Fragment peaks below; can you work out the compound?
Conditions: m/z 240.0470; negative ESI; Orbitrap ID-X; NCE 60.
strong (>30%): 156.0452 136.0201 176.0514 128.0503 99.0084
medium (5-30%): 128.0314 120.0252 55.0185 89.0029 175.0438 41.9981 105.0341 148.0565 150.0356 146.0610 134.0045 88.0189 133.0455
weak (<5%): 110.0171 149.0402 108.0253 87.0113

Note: [M-H]- assumed; M = 240.0470 + 1.0073 = 241.0543 Da.
Of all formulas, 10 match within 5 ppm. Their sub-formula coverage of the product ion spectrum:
C6H10ClF2N5O +0.3 ppm, 88%
C5H10F2N5O2P +1.1 ppm, 93%
C14H8FNO2 +1.5 ppm, 86%
C11H9F2NO3 -3.2 ppm, 100%
C11H9F2NO3 explains m/z 99.0084 as C4H3O3-, a fragment for which C5H10F2N5O2P has no subformula.
Chosen: C11H9F2NO3. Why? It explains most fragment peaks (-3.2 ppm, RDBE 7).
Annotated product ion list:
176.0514 C10H7FNO-, loss of CHFO2
156.0452 C10H6NO-, loss of CH2F2O2
136.0201 C7H3FNO-, loss of C4H5FO2
128.0314 C6H4F2N-, loss of C5H4O3
99.0084 C4H3O3-, loss of C7H5F2N
Cleaved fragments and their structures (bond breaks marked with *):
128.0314 *N(*)c1ccc(F)cc1F
99.0084 *C(=O)CC(*)C(=O)O
All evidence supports C11H9F2NO3 with the connectivity OC(=O)C1CC(=O)N(c2ccc(F)cc2F)C1.
